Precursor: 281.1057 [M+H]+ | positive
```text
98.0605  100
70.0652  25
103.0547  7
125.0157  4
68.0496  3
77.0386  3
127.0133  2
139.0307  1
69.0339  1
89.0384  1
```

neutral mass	280.0979
candidate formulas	C7H16F4N4OS (+1.2 ppm), C14H17ClN2O2 (+2.0 ppm), C7H11F3N8O (-8.5 ppm), C15H12N4O2 (+8.6 ppm), C10H21N2O3PS (-9.4 ppm); 31 CHNOPSFCl formulas within 10 ppm
formula	C14H17ClN2O2
fragments	125.0157 C7H6Cl+, 103.0547 C8H7+, 98.0605 C5H8NO+, 70.0652 C4H8N+, 68.0496 C4H6N+
diagnostic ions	125.0157 = chlorobenzyl, 77.0386 = phenyl, 70.0652 = pyrrolinium (proline/pyrrolidine immonium)
smiles	CN1CC(NC(=O)CCc2cccc(Cl)c2)CC1=O
name	3-(3-chlorophenyl)-N-(1-methyl-5-oxopyrrolidin-3-yl)propanamide
instrument	Bruker timsTOF Pro 2
collision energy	60 eV
ccs	154.9
